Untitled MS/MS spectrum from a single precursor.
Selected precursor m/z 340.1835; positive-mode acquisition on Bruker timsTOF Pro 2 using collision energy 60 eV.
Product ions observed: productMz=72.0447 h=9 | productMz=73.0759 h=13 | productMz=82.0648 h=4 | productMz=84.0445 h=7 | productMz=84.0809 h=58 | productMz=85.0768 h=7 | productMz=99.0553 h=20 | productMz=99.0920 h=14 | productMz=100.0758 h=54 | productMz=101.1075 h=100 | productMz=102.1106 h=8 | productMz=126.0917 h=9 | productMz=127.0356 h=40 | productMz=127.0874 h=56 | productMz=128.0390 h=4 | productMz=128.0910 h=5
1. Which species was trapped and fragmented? [M+H]+
2. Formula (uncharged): C17H23F2N3O2
3. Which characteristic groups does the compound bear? amide, urea, benzene ring, aryl fluoride
4. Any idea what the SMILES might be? CC(=O)N1CCCN(C(=O)NCC(C)c2ccc(F)c(F)c2)CC1
